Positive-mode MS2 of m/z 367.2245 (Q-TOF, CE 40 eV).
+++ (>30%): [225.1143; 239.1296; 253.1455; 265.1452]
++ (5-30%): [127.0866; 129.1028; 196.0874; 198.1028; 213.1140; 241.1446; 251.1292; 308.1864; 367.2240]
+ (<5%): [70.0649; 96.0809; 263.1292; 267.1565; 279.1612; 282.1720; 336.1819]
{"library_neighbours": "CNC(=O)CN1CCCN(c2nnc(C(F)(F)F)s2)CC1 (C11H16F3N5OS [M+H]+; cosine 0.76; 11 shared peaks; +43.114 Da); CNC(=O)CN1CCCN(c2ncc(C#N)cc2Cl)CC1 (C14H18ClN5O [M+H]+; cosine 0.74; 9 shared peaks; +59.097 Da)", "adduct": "[M+H]+", "neutral_mass": "366.2168", "formula": "C20H26N6O", "fragments": "265.1452 C16H17N4+; 253.1455 C15H17N4+; 241.1446 C14H17N4+; 239.1296 C14H15N4+; 225.1143 C13H13N4+; 196.0874 C12H10N3+; 129.1028 C6H13N2O+; 127.0866 C6H11N2O+", "name": "N-methyl-2-{4-[2-(pyridin-3-yl)-5H,6H,7H-cyclopenta[d]pyrimidin-4-yl]-1,4-diazepan-1-yl}acetamide", "smiles": "CNC(=O)CN1CCCN(c2nc(-c3cccnc3)nc3c2CCC3)CC1"}
